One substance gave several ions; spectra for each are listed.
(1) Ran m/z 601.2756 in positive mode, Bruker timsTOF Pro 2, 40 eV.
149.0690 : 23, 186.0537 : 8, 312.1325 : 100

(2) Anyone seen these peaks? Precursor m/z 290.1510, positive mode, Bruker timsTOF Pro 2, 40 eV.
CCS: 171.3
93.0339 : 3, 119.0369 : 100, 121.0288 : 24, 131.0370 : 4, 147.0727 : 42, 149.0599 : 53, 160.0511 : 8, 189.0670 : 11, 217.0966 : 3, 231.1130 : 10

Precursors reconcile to 289.1432 from 601.2756 as [2M+Na]+; 289.1437 from 290.1510 as [M+H]+.
{"formula": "C15H19N3O3", "fragments": "from the [M+H]+ precursor, 189.0670 C10H9N2O2+; 160.0511 C8H6N3O+", "smiles": "CCOc1ccc(-c2nonc2NC(=O)CC(C)C)cc1"}
